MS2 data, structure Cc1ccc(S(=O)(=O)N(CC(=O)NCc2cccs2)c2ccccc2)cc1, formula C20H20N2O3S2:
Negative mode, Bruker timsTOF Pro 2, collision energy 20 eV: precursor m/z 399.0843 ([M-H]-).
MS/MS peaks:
144.046:2[C9H6NO-] 155.017:24[C7H7O2S-] 170.028:100[C7H8NO2S-] 188.055:2[C11H10NS-] 228.049:6[C13H10NOS-] 246.060:10[C13H12NO2S-] 399.084:28[C20H19N2O3S2-]
CCS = 190.1
